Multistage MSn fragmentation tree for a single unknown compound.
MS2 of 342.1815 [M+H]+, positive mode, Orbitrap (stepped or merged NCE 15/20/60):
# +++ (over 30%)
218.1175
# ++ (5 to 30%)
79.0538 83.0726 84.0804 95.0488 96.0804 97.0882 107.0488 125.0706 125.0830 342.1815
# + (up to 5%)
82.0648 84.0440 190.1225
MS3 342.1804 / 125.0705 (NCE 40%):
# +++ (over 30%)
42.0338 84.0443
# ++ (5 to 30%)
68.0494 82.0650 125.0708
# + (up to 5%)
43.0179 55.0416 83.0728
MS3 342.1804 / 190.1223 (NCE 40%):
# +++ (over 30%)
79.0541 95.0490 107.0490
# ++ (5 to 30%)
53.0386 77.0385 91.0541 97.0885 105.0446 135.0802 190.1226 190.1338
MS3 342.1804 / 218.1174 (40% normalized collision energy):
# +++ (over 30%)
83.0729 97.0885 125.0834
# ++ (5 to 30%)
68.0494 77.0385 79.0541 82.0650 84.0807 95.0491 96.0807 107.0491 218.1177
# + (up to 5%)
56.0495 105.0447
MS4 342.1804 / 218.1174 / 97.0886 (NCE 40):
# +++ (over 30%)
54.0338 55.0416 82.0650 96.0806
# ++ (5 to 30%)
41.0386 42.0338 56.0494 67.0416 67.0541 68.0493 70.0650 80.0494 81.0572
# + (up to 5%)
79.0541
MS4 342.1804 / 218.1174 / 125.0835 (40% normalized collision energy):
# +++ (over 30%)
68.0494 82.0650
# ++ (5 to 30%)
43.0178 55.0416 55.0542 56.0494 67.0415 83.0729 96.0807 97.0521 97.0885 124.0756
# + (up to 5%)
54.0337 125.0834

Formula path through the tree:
C19H24N3O3+, minus C13H15NO2 gives C6H9N2O+
C19H24N3O3+, minus C7H8N2O2 gives C12H16NO+
C19H24N3O3+, minus C6H8N2O gives C13H16NO2+, minus C7H5O2 gives C6H11N+
C19H24N3O3+, minus C6H8N2O gives C13H16NO2+, minus C6H5O gives C7H11NO+
Formula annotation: C19H23N3O3. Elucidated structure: c1c(C)nc(C)nc1OC1CCCN(C(=O)COc2ccccc2)C1.
